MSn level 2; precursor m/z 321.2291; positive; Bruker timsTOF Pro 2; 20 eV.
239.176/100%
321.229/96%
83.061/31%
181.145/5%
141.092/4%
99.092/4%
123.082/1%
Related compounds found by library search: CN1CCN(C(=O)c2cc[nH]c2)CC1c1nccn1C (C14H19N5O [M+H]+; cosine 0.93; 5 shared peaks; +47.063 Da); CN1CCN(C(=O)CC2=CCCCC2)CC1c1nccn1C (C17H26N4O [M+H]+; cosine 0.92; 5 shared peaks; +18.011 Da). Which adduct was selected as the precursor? [M+H]+. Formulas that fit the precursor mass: C17H28N4O2 (+1.9 ppm), C16H33ClN2O2 (-3.8 ppm), C16H32O6 (+6.0 ppm), C15H27F3N4 (+9.5 ppm); 12 CHNOPSFCl formulas within 10 ppm. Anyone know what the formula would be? C17H28N4O2. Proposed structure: CC1CCC(CCC(=O)N2CCN(C)C(c3nccn3C)C2)O1.
